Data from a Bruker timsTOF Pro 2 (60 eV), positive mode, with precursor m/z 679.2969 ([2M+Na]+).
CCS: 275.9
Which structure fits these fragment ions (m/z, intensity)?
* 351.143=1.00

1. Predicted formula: C17H20N4O3
2. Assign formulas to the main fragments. 351.143 C17H20N4NaO3+
